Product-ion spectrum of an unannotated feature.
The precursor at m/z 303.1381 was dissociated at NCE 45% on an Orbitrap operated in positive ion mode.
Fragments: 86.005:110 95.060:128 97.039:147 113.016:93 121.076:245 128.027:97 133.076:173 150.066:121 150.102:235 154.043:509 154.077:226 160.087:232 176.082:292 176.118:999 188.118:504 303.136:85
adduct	[M+H]+
neutral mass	302.1314
formula	C14H18N6S
rdbe	9
groups	pyrimidine
smiles	Cc1cc(NC2CN(c3nnc(C)s3)C2)nc(C2CC2)n1
